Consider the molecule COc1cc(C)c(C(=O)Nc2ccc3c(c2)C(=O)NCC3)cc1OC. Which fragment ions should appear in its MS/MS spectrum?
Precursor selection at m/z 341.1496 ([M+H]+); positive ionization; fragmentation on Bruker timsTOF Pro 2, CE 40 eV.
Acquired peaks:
high, above 30% of base peak	179.071 [C10H11O3+], 151.076 [C9H11O2+]
mid, 5-30%	138.069 [C8H10O2+], 136.053 [C8H8O2+], 189.067 [C10H9N2O2+], 146.061 [C9H8NO+]
low, below 5%	132.045 [C8H6NO+], 153.092 [C9H13O2+], 128.050 [C9H6N+], 121.030, 123.045, 171.056 [C10H7N2O+], 161.072 [C9H9N2O+]
Ion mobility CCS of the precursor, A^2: 191.0
